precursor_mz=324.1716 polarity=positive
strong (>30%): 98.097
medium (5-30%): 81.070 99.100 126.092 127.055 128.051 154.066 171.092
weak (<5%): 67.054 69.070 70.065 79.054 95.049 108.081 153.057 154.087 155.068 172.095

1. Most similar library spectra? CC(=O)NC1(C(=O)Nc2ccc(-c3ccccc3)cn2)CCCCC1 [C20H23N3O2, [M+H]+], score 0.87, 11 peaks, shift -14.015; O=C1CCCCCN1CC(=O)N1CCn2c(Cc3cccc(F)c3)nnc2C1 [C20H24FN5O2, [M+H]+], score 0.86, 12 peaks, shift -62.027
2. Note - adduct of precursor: [M+H]+
3. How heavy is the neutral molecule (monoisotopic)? 323.1634
4. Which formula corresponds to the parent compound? C19H21N3O2
5. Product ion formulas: 171.092 C11H11N2+; 154.066 C11H8N+; 98.097 C6H12N+
6. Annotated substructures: amide, lactam, benzene ring, pyridine
7. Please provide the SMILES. O=C(CN1CCCCCC1=O)Nc1ccc(-c2ccccc2)cn1
8. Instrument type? Bruker timsTOF Pro 2
9. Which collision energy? 60 eV
10. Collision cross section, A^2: 182.6
